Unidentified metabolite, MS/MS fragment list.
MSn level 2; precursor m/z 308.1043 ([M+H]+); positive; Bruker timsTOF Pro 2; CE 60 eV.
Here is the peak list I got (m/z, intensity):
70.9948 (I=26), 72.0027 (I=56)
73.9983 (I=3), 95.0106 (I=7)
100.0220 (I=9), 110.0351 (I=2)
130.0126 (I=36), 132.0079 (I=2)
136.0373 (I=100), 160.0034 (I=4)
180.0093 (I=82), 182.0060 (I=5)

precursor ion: C12H17F3N3OS+
formula: C12H16F3N3OS
groups: urea; thiazole; trifluoromethyl
smiles: CCC1(NC(=O)NC(c2nc(C)cs2)C(F)(F)F)CC1
name: 3-(1-ethylcyclopropyl)-1-[2,2,2-trifluoro-1-(4-methyl-1,3-thiazol-2-yl)ethyl]urea
